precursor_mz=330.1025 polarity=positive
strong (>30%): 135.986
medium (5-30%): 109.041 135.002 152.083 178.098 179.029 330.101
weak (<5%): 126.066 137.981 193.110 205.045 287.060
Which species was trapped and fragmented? [M+H]+
Formulas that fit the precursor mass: C15H15N5O2S (+1.8 ppm), C11H20FNO7S (+2.3 ppm), C13H20N3O3PS (-3.3 ppm), C13H17FN3O4P (+3.5 ppm), C12H14ClF2N7 (-4.6 ppm); 64 CHNOPSFCl formulas within 10 ppm
Composition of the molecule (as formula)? C15H15N5O2S
Rings/DBs: 11
Give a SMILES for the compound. COc1ccnc(N2CCN(C(=O)c3sccc3C#N)CC2)n1
Which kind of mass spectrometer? Bruker timsTOF Pro 2
CE: 40 eV
CCS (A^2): 169.9
